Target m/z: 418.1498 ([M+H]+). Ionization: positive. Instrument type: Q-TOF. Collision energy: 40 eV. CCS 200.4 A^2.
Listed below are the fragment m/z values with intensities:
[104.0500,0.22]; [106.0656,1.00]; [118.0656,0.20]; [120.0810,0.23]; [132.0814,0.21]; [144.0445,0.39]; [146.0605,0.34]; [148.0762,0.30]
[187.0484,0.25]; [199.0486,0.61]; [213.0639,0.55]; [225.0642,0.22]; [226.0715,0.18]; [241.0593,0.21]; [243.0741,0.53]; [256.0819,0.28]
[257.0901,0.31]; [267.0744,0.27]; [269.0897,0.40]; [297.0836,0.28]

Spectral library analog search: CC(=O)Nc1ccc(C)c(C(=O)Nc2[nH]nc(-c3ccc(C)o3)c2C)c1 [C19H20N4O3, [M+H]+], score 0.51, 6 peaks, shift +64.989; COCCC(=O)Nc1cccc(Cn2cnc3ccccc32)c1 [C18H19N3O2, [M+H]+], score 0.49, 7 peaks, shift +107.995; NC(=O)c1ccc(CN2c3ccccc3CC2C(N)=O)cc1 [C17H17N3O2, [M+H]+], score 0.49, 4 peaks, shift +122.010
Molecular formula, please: C20H18F3N5O2
Predicted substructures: amide, aniline nitrogen, benzene ring, morpholine, trifluoromethyl
In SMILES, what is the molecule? O=C(Nc1cc(C(F)(F)F)ccc1N1CCOCC1)c1cn(-c2ccccc2)nn1
